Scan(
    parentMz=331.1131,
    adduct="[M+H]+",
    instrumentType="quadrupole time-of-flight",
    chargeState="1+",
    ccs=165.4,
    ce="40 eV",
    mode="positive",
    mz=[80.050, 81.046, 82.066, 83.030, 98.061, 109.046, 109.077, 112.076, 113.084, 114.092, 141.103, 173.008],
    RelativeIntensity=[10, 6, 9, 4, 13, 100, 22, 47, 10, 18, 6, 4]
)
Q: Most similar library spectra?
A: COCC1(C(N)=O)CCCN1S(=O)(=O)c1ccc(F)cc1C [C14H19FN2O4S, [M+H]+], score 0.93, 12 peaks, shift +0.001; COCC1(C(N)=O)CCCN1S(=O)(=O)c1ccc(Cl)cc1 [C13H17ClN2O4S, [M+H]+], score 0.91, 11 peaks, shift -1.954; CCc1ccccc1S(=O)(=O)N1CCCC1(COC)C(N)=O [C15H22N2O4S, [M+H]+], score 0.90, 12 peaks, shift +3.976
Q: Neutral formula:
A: C14H19FN2O4S
Q: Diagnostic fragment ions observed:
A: 109.046 = fluorobenzyl
Q: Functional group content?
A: amide; methoxy; sulfonamide; benzene ring; pyrrolidine; aryl fluoride
Q: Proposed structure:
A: N1(S(=O)(=O)c2cc(F)ccc2C)CCCC1(COC)C(N)=O
